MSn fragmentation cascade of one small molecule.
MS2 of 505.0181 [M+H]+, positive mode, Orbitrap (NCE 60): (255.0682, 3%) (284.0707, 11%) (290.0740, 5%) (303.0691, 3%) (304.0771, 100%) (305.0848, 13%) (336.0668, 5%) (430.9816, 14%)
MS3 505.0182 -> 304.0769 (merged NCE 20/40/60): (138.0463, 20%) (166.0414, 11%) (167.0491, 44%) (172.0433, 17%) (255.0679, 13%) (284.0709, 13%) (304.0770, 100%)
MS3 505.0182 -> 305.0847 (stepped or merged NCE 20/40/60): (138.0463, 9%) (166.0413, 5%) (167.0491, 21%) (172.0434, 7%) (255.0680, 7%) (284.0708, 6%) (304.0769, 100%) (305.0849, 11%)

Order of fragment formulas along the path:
C17H16F2IN4O4+ -(C3H5IO2)-> C14H11F2N4O2+
formula	C17H15F2IN4O4
class	Pyridopyrimidines / Pyrido2,3-dpyrimidines
smiles	Cn1c(=O)c(F)c(Nc2ccc(I)cc2F)c2c(=O)n(CC(O)CO)cnc21
